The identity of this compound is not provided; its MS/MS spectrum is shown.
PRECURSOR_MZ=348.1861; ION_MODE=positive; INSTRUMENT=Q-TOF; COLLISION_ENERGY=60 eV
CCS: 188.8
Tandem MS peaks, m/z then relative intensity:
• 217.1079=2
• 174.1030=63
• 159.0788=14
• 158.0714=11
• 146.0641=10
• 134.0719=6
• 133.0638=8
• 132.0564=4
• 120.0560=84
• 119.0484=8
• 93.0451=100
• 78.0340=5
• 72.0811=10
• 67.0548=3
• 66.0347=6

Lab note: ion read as [M+H]+, so M = 348.1861 - 1.0073 = 347.1788 Da.
Accurate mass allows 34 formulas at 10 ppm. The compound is C17H25N5OS (+2.4 ppm, 8 rings plus double bonds).
My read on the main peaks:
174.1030 C10H12N3+, loss of C7H14N2OS
158.0714 C9H8N3+, loss of C8H18N2OS
146.0641 C6H12NOS+, loss of C11H14N4
120.0560 C6H6N3+, loss of C11H20N2OS
93.0451 C5H5N2+, loss of C12H21N3OS
Thus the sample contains 1-(2-methyl-1-{[1,2,4]triazolo[4,3-a]pyridin-3-yl}propyl)-3-[3-(methylsulfanyl)cyclopentyl]urea (C17H25N5OS), drawn as CSC1CCC(NC(=O)NC(c2nnc3ccccn23)C(C)C)C1.
